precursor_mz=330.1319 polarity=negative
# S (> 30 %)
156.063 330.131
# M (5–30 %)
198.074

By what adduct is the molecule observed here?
[M-H]-
Monoisotopic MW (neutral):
331.1384
Neutral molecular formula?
C19H19F2NO2
Structure, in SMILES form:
CC(F)(F)c1cccc(NC(=O)CC2OCCc3ccccc32)c1
Instrument:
Bruker timsTOF Pro 2
Collision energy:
20 eV
CCS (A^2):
182.0
